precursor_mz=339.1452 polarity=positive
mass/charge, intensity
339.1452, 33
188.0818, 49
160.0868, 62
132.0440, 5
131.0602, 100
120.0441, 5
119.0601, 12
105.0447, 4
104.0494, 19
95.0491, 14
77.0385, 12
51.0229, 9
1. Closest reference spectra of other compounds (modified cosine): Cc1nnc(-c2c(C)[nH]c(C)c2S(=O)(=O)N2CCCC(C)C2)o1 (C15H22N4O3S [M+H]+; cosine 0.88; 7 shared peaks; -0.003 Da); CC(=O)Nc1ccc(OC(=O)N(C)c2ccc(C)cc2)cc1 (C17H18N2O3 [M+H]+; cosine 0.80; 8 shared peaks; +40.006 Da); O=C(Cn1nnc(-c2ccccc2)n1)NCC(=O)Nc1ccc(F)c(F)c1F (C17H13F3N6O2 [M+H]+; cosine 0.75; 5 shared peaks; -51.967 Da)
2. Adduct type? [M+H]+
3. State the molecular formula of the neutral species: C18H18N4O3
4. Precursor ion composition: C18H19N4O3+
5. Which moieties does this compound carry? ester, amide, methoxy, secondary amine, benzene ring, imidazole
6. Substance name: methyl 2-({[(1H-benzimidazol-1-ylmethyl)amino]acetyl}amino)benzoate
7. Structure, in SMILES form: C(NCn1cnc2ccccc21)C(=O)Nc1ccccc1C(=O)OC
8. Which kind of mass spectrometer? Orbitrap ID-X, MSn scans merged into one pseudo-MS2
9. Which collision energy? stepped or merged NCE 15/20/30/40/60
